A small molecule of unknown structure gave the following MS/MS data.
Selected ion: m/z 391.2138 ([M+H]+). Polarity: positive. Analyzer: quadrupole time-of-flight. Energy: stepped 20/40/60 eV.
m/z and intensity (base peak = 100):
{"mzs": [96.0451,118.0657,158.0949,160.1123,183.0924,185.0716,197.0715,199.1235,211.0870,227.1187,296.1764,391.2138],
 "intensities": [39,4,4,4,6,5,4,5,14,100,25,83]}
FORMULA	C23H26N4O2
GROUPS	amide, benzene ring, pyridine, pyrrolidine, pyrazole
SMILES	Cc1ccc(-n2ncc(C(=O)N3CCC(Oc4cccnc4)C3)c2C(C)C)cc1
NAME	3-({1-[1-(4-methylphenyl)-5-(propan-2-yl)-1H-pyrazole-4-carbonyl]pyrrolidin-3-yl}oxy)pyridine
